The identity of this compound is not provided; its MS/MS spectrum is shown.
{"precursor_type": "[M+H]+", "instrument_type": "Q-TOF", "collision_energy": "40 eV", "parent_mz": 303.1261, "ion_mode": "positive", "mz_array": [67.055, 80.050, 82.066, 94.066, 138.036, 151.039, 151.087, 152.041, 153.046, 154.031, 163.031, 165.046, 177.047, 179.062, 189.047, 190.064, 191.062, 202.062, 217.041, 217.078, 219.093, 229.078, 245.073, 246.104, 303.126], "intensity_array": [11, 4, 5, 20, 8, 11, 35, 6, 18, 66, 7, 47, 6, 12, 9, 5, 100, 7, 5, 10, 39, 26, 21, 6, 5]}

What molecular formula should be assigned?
C15H15FN4O2
In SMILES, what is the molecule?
Cc1noc(C2CCCN(c3nc4c(F)cccc4o3)C2)n1
